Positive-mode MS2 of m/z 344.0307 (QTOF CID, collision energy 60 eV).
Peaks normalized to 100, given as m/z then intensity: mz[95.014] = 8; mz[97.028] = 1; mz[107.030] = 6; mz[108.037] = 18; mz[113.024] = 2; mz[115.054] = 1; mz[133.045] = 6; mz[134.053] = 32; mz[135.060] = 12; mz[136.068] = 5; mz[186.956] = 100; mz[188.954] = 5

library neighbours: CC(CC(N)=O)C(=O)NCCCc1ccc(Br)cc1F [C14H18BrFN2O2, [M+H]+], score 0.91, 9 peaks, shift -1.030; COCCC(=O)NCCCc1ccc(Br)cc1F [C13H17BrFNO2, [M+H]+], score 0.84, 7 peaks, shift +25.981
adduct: [M+H]+
formula: C14H15BrFNO3
smiles: O=C(O)C1(C(=O)NCCCc2ccc(Br)cc2F)CC1
